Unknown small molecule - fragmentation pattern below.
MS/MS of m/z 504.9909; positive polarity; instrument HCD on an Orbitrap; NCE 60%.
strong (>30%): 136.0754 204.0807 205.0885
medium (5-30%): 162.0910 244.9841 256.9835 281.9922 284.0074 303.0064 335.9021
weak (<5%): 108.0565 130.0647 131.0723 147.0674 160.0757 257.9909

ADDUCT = [M+H]+
PRECURSOR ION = C22H20Br2FN2O+
FRAGMENTS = 335.9021 C13H8Br2N+, 284.0074 C15H11BrN+, 257.9909 C13H9BrN+, 256.9835 C13H8BrN+, 162.0910 C10H12NO+, 147.0674 C9H9NO+, 136.0754 C8H10NO+, 108.0565 C7H8O+
FORMULA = C22H19Br2FN2O
RDBE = 13
NAME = P7C3-A20
SMILES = COc1cccc(NCC(F)Cn2c3ccc(Br)cc3c3cc(Br)ccc32)c1
